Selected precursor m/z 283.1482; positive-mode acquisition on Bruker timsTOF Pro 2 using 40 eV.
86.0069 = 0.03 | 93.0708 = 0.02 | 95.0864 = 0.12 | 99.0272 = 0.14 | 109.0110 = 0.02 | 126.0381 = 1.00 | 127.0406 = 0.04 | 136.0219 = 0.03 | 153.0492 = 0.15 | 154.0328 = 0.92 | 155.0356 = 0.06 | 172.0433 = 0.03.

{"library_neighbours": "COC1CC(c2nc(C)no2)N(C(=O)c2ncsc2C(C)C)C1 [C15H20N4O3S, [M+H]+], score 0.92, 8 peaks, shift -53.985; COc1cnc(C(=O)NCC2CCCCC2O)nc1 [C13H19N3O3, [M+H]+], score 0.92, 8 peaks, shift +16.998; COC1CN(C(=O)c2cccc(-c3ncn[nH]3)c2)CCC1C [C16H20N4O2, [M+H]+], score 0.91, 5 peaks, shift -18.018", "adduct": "[M+H]+", "candidate_formulas": "C14H19F5 (+0.8 ppm), C14H22N2O2S (+2.6 ppm), C10H22N2O7 (-6.3 ppm), C11H20F2N2O4 (+6.4 ppm); 21 CHNOPSFCl formulas within 10 ppm", "formula": "C14H22N2O2S", "fragments": "154.0328 C7H8NOS+, 153.0492 C7H9N2S+, 126.0381 C6H8NS+, 95.0864 C7H11+", "smiles": "CC(C)c1scnc1C(=O)NC(CO)C1CCCC1"}
